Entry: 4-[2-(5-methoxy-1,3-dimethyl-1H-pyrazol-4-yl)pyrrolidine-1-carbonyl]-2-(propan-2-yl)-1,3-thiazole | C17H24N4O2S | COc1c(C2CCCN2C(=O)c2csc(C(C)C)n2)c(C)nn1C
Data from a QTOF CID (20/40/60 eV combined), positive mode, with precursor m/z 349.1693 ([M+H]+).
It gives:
mz:154.033 ab:100
mz:223.091 ab:68
mz:126.038 ab:6
mz:83.991 ab:6
mz:172.044 ab:5
mz:349.170 ab:4
mz:149.072 ab:3
mz:179.119 ab:2
Collision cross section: 185.5
